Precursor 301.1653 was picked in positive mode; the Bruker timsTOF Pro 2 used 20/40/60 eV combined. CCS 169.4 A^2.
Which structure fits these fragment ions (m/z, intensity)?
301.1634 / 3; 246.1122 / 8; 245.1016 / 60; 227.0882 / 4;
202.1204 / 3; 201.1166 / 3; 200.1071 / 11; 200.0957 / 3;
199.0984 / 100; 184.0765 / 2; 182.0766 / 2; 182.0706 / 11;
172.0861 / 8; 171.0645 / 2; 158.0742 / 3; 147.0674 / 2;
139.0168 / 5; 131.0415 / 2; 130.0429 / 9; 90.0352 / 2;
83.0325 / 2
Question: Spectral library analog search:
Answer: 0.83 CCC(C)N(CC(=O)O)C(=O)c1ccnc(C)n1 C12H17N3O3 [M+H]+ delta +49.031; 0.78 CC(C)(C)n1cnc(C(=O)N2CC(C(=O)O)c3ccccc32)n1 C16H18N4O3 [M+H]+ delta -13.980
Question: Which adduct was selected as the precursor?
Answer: [M+H]+
Question: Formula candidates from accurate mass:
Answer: C16H20N4O2 (-2.0 ppm), C13H26F2O3S (+3.2 ppm), C16H25FO2S (+7.0 ppm), C8H21FN6O5 (+7.6 ppm); 26 CHNOPSFCl formulas within 10 ppm
Question: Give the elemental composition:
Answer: C16H20N4O2
Question: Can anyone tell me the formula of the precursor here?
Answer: C16H21N4O2+
Question: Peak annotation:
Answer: 245.1016 C12H13N4O2+, 199.0984 C11H11N4+, 182.0706 C11H8N3+, 172.0861 C10H10N3+
Question: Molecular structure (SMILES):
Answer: CC(C)(C)OC(=O)C1CCCN1c1ccc2nccnc2n1
